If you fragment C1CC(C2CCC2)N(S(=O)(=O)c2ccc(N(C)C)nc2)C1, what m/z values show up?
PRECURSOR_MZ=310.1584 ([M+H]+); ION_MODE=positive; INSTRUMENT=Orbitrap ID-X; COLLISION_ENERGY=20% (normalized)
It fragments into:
310.1584 = 100 C15H24N3O2S+
187.0535 = 30 C7H11N2O2S+
139.0865 = 13
124.1120 = 13 C8H14N+
123.0916 = 4 C7H11N2+
